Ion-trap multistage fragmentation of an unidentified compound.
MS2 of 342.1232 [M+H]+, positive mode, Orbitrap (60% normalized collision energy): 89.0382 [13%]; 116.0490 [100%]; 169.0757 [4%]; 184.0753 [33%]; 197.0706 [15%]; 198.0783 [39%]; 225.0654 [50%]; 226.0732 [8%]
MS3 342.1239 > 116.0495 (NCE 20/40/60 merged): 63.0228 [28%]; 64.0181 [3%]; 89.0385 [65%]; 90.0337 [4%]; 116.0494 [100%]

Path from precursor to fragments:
C21H16N3O2+ -(C13H10N2O2)-> C8H6N+
Question: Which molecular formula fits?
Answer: C21H15N3O2
Question: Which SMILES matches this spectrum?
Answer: Cc1ccc2c(c1)N(Cc1ccc(C#N)cc1)C(=O)c1cccnc1O2
Question: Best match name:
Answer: 4-{[8-methyl-5-oxopyrido[2,3-b][1,5]benzoxazepin-6(5H)-yl]methyl}benzonitrile
